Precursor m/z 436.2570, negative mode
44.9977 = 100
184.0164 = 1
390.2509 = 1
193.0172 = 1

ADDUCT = [M+HCOO]-
NEUTRAL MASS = 391.2583
FORMULA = C20H33N5O3
SMILES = CCC1(C)CN(C(=O)NCC2CC(=O)N(CCOC)C2c2cnn(C)c2C)C1
INSTRUMENT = Orbitrap ID-X
COLLISION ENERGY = NCE 15/20/60 merged
